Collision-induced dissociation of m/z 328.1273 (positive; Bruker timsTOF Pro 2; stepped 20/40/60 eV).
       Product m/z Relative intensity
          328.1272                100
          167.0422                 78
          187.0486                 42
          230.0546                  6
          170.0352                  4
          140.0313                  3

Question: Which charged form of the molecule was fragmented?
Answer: [M+H]+
Question: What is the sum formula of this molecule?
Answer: C15H16F3N3O2
Question: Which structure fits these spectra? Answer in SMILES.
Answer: O=C(NC1CCC(O)CC1)c1c(C(F)(F)F)nc2ccccn12
